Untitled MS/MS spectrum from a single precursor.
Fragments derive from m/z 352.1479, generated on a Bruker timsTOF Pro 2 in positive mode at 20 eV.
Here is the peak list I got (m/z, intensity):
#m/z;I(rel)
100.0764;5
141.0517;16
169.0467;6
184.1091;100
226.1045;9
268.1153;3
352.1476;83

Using [M+H]+, the arithmetic 352.1479 - 1.0073 gives 351.1406 Da for M.
Elemental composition C17H19F2N3O3 (+3.3 ppm, RDBE 9), picked from 63 formulas within 10 ppm.
Observed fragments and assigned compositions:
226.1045 C12H14F2NO+, loss of C5H6N2O2
169.0467 C9H7F2O+, loss of C8H13N3O2
141.0517 C8H7F2+, loss of C9H13N3O3
100.0764 C5H10NO+, loss of C12H10F2N2O2; methylene-morpholinium
Annotated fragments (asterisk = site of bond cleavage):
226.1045 *C(C)CN(*)C(=O)CCc1cc(F)ccc1F
169.0467 *C(=O)CCc1cc(F)ccc1F
141.0517 *CCc1cc(F)ccc1F
100.0764 *C1CN(*)CC(C)O1
Annotation: Cc1noc(C2CN(C(=O)CCc3cc(F)ccc3F)CC(C)O2)n1, C17H19F2N3O3
